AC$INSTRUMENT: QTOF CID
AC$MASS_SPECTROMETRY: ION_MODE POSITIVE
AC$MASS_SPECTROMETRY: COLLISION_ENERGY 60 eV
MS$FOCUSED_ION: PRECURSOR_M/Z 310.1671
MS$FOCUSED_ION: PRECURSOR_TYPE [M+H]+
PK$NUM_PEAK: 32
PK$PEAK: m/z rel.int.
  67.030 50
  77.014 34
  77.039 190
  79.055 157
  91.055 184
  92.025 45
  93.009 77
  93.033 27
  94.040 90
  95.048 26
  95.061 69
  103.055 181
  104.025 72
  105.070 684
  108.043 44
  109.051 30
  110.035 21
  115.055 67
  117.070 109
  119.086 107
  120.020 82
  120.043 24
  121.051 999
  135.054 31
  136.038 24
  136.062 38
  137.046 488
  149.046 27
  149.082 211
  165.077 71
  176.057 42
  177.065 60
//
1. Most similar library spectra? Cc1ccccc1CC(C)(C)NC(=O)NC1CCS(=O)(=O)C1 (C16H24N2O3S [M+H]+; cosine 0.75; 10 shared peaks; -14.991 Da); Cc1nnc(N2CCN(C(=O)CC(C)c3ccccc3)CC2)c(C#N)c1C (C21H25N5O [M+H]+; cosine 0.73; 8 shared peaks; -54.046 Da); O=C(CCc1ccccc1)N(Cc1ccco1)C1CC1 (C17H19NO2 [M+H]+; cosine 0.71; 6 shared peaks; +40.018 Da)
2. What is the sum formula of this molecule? C17H19N5O
3. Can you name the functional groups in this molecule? benzene ring
4. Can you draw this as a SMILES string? CCNc1cnc(-c2noc(CCc3ccccc3C)n2)cn1
5. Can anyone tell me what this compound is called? N-ethyl-5-{5-[2-(2-methylphenyl)ethyl]-1,2,4-oxadiazol-3-yl}pyrazin-2-amine
